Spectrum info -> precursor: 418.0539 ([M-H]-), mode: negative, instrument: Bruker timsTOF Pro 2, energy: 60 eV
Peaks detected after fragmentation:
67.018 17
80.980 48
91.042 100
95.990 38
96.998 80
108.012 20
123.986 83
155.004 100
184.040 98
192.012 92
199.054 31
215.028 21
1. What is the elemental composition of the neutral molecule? C18H17N3O5S2
2. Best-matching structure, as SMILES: N(C(=O)c1ccco1)c1ccc(C(=O)Nc2cccc(S(=O)(=O)N(C)C)c2)s1
